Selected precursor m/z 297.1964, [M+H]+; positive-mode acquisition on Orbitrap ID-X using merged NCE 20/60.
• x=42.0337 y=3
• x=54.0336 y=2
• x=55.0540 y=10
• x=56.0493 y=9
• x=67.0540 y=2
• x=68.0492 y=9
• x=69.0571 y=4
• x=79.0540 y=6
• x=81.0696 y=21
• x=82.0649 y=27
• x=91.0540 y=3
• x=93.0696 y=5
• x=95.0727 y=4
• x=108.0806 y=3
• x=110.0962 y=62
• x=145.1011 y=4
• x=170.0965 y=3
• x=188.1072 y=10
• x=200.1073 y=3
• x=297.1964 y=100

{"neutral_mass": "296.1889", "formula": "C19H24N2O", "name": "Palonosetron", "smiles": "O=C1c2cccc3c2C(CCC3)CN1C1CN2CCC1CC2"}
